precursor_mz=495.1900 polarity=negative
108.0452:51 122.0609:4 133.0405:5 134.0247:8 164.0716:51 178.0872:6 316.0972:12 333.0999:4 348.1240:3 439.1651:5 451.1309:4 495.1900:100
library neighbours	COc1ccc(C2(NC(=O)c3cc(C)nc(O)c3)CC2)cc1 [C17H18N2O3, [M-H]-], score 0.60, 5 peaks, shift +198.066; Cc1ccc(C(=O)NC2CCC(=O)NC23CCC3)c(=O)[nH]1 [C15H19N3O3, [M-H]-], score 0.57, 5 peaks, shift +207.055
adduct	[M-H]-
neutral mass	496.1990
formula	C25H29ClN6O3
fragments	316.0972 C15H15ClN5O-, 164.0716 C9H10NO2-, 108.0452 C6H6NO-
smiles	CCC(=O)Nc1cccc(Oc2nc(Nc3ccc(N4CCN(C)CC4)cc3OC)ncc2Cl)c1
instrument	Orbitrap ID-X
collision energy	merged NCE 20/45/60
